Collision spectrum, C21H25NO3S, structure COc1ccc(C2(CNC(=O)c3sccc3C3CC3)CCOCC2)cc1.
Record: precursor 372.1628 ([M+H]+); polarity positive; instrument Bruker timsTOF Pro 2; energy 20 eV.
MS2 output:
{"mz_values": [123.027, 151.022, 159.081, 168.048, 187.112, 205.123, 264.105, 372.163], "intensity_values": [10, 88, 10, 77, 16, 7, 7, 100], "ion": ["C7H7S+", "C8H7OS+", "C11H11O+", "C8H10NOS+", "C13H15O+", "C13H17O2+", "C14H18NO2S+", "C21H26NO3S+"]}
Collision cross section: 187.9
